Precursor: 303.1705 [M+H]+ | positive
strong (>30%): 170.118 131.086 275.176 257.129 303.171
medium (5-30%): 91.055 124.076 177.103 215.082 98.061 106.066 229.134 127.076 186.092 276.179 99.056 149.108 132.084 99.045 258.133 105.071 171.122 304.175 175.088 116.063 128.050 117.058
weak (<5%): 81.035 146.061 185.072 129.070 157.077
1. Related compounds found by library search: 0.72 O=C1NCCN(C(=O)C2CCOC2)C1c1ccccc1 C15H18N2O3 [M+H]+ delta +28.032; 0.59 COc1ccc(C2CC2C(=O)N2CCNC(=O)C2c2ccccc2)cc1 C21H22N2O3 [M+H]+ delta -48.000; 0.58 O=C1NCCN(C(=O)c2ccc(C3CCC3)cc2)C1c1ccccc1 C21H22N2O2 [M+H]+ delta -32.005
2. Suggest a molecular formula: C17H22N2O3
3. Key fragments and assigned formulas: 275.176 C16H23N2O2+, 257.129 C15H17N2O2+, 215.082 C12H11N2O2+, 177.103 C10H13N2O+, 170.118 C9H16NO2+, 124.076 C7H10NO+, 98.061 C5H8NO+, 91.055 C7H7+
4. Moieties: amide, lactam, benzene ring, piperazine
5. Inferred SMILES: CCOC1CC(C(=O)N2CCNC(=O)C2c2ccccc2)C1
6. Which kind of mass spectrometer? Bruker timsTOF Pro 2
7. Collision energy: 20/40/60 eV combined
8. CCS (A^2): 174.1
